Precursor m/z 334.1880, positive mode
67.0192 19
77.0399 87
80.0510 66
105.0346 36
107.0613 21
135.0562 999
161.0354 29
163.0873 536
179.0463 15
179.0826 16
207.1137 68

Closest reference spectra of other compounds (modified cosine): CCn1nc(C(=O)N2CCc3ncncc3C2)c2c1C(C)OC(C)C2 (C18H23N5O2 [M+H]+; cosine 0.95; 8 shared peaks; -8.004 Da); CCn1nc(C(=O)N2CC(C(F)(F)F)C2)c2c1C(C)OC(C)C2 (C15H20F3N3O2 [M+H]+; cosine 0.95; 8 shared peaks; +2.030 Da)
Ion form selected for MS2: [M+H]+
Neutral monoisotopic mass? 333.1801
Assigned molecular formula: C16H23N5O3
Predicted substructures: amide; pyrazole
SMILES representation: n1c(C)noc1CN(C)C(=O)c1nn(CC)c2c1CC(C)OC2C
Instrument: Bruker timsTOF Pro 2
Collision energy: 60 eV
Collision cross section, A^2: 179.1
